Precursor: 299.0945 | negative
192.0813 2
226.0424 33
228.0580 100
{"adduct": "[M-H]-", "formula": "C17H17ClN2O", "smiles": "CCN=C1Nc2ccc(Cl)cc2C(C)(c2ccccc2)O1", "name": "6-chloro-N-ethyl-4-methyl-4-phenyl-3,1-benzoxazin-2-amine", "instrument": "Orbitrap ID-X", "collision_energy": "20% (normalized)"}
